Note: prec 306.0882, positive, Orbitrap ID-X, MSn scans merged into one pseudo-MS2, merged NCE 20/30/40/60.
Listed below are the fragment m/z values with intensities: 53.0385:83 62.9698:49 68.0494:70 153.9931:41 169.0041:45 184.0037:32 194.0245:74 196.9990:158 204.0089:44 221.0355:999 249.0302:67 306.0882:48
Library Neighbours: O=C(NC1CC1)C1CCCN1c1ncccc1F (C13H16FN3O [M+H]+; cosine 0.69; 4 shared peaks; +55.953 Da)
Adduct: [M+H]+
Formula: C12H14F3N3OS
Fragments: 249.0302 C9H8F3N2OS+, 221.0355 C8H8F3N2S+, 194.0245 C7H7F3NS+, 68.0494 C4H6N+, 53.0385 C4H5+
Groups: amide; pyrrolidine; thiazole; trifluoromethyl
Smiles: O=C(NC1CC1)C1CCCN1c1ncc(C(F)(F)F)s1
